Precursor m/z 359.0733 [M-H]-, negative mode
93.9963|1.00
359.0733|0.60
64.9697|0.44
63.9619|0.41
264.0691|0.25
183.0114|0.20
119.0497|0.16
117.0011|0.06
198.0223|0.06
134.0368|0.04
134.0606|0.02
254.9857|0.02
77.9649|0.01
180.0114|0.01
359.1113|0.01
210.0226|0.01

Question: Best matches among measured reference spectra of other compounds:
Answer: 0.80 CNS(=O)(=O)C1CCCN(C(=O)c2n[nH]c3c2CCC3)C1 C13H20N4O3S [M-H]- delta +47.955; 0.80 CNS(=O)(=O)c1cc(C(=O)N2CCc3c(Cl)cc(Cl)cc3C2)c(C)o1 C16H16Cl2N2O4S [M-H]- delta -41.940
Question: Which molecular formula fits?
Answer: C14H20N2O5S2
Question: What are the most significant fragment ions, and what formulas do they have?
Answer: 264.0691 C13H14NO3S-, 183.0114 C8H7O3S-, 93.9963 CH4NO2S-, 64.9697 HO2S-, 63.9619 O2S-
Question: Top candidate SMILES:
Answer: CNS(=O)(=O)C1CCN(S(=O)(=O)c2cccc3c2OCC3)CC1
Question: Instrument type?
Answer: Orbitrap ID-X
Question: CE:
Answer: NCE 20/30/60 merged
